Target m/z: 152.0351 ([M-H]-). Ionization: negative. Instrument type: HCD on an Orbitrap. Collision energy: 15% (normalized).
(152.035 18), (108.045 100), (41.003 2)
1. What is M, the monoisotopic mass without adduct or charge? 153.0426
2. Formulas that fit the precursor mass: C5H9F2NS (0.0 ppm), C7H7NO3 (-1.4 ppm)
3. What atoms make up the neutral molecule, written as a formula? C7H7NO3
4. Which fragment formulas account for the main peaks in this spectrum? 108.045 C6H6NO-
5. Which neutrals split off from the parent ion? CO2 (carbon dioxide) to 108.045
6. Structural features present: carboxylic acid; pyridine
7. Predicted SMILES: Cc1cc(=O)[nH]cc1C(=O)O
